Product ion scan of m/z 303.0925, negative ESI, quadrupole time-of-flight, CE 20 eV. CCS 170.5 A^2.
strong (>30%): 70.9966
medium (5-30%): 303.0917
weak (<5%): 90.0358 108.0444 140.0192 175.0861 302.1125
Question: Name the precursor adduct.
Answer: [M-H]-
Question: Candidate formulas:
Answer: C14H16N4O2S (+1.2 ppm), C13H18ClFN2O3 (+2.6 ppm), C16H17ClN2O2 (+6.3 ppm); 50 CHNOPSFCl formulas within 10 ppm
Question: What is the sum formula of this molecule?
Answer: C14H16N4O2S
Question: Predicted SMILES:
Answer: Cc1nnsc1C(=O)N1CCN(c2ccccc2O)CC1
